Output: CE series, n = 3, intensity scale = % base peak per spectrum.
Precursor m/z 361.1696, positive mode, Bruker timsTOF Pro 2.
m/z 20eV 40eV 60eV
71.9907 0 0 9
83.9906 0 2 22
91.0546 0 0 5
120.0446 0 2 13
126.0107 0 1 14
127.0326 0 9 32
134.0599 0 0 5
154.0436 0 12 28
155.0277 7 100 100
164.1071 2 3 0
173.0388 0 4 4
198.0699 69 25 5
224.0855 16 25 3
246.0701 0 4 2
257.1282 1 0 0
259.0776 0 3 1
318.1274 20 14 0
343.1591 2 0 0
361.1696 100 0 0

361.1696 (C18H25N4O2S+) rules the low-energy spectrum, and 155.0277 (C6H7N2OS+) rules the high-energy one.
Adduct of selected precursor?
[M+H]+
Fragment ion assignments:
318.1274 C16H20N3O2S+; 224.0855 C10H14N3OS+; 198.0699 C8H12N3OS+; 155.0277 C6H7N2OS+; 154.0436 C6H8N3S+; 127.0326 C5H7N2S+; 126.0107 C4H4N3S+; 120.0446 C7H6NO+
Formula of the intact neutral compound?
C18H24N4O2S
Give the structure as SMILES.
CCNc1nc(C(=O)N2CCN(c3ccccc3OCC)CC2)cs1
